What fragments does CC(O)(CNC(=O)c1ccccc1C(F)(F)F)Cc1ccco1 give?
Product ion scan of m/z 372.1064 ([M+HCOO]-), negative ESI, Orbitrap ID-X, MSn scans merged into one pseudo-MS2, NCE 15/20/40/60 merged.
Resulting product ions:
LARGE [30-100%] | 44.998, 98.025 [C4H4NO2-], 145.027 [C7H4F3-], 244.059 [C11H9F3NO2-], 326.100 [C16H15F3NO3-]
MEDIUM [5-30%] | 41.998 [CNO-], 68.996 [CF3-], 70.030 [C3H4NO-], 81.034 [C5H5O-], 132.045 [C8H6NO-], 174.056 [C10H8NO2-]
SMALL [0-5%] | 308.090 [C16H13F3NO2-]
